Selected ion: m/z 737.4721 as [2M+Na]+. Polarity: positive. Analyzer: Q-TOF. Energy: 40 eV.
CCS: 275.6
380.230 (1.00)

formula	C21H31N3O2
